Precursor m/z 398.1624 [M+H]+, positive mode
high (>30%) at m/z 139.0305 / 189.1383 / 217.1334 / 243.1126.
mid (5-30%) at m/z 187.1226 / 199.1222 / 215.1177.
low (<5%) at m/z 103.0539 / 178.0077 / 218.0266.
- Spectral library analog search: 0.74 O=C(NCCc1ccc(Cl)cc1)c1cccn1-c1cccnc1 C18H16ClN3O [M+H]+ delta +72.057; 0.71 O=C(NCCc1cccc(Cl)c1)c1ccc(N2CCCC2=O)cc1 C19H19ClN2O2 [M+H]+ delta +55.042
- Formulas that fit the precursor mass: C14H27F4NO5S (+1.3 ppm), C20H28FNO2S2 (+1.4 ppm), C22H24ClN3O2 (-1.5 ppm), C16H29Cl2N3O4 (+4.1 ppm); 53 CHNOPSFCl formulas within 5 ppm
- Give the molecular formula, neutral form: C22H24ClN3O2
- Annotated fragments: 243.1126 C14H15N2O2+, 217.1334 C13H17N2O+, 189.1383 C12H17N2+, 187.1226 C12H15N2+, 139.0305 C8H8Cl+
- Structure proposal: CN1C(=O)C2CCCCN2c2ccc(C(=O)NCCc3ccc(Cl)cc3)cc21
- Identify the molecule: N-[2-(4-CHLOROPHENYL)ETHYL]-5-METHYL-6-OXO-5H,6H,6AH,7H,8H,9H,10H-PYRIDO[1,2-A]QUINOXALINE-3-CARBOXAMIDE
- Instrument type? Orbitrap ID-X
- Energy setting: NCE 45%
